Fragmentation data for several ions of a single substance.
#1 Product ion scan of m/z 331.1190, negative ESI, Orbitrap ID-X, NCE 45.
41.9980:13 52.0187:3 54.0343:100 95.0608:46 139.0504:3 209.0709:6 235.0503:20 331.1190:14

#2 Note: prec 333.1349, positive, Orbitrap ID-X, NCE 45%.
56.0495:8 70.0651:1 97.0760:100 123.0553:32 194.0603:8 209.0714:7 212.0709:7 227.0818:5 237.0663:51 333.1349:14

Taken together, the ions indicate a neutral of 332.1263 from 331.1190 as [M-H]-; 332.1276 from 333.1349 as [M+H]+.
{"formula": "C19H16N4O2", "fragments": "from the [M+H]+ precursor, 237.0663 C14H9N2O2+; 209.0714 C13H9N2O+; 194.0603 C13H8NO+; 123.0553 C6H7N2O+; 97.0760 C5H9N2+", "smiles": "Cc1cc(C(=O)Nc2cccc(-c3nc4ccccc4o3)c2)n(C)n1"}
